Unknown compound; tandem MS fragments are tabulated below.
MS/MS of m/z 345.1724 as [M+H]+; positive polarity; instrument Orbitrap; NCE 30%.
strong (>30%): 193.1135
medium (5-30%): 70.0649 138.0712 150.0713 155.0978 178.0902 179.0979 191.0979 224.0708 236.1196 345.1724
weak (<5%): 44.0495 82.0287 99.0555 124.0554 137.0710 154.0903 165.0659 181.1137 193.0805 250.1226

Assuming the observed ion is [M+H]+, M is 345.1724 - 1.0073 = 344.1651 Da.
5 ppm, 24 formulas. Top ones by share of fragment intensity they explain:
C18H21FN4O2 +0.8 ppm, 99%
C11H21FN10S -1.2 ppm, 90%
C15H22F2N4O3 -2.5 ppm, 90%
C13H22ClFN8 +3.3 ppm, 86%
C16H26FN2O3P -4.0 ppm, 90%
The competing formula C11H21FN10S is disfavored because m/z 236.1196, explained by C18H21FN4O2 as C12H15FN3O+, is not a subformula ion of it.
Final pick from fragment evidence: C18H21FN4O2, at +0.8 ppm, RDBE 10.
Assigned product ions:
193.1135 C11H14FN2+, loss of C7H8N2O2
178.0902 C10H11FN2+, loss of C8H11N2O2
150.0713 C9H9FN+, loss of C9H13N3O2
138.0712 C8H9FN+, loss of C10H13N3O2
70.0649 C4H8N+, loss of C14H14FN3O2
Assign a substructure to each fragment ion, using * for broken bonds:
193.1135 *CN1CCN(c2ccc(F)cc2)CC1
178.0902 *N1CCN(c2ccc(F)cc2)CC1
All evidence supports C18H21FN4O2 with the connectivity CC(=NNC(=O)CN1CCN(c2ccc(F)cc2)CC1)c1ccco1.
